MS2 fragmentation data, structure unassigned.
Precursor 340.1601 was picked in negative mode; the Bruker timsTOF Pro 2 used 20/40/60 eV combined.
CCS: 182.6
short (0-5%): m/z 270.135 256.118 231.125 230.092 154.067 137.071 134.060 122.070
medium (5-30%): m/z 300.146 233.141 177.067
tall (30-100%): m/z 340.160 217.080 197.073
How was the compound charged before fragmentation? [M-H]-. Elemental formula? C15H21F2N5O2. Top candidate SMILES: CN(C)c1cnc(C(=O)N2CCCCC2C(=O)NCC(F)F)cn1.
